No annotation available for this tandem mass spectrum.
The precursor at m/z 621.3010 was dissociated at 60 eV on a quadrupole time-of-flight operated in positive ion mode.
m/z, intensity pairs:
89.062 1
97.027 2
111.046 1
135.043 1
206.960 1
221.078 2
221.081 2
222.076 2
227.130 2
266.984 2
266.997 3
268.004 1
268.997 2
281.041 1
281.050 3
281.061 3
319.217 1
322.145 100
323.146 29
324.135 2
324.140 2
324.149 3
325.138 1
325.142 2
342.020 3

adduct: [2M+Na]+
formula: C15H25NO3S
groups: sulfonamide, benzene ring
smiles: CCCNS(=O)(=O)c1cc(C(C)C)c(C)cc1OCC
